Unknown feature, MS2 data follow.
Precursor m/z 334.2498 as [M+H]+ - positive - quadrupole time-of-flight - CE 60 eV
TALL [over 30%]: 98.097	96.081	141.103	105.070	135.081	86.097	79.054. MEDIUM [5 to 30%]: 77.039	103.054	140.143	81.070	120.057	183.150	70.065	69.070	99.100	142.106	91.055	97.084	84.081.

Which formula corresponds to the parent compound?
C19H31N3O2
Can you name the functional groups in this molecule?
methoxy, tertiary amine, urea, benzene ring, piperidine
Molecular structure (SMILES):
O(C)c1ccc(CCNC(=O)NCC2CCCN(C(C)C)C2)cc1
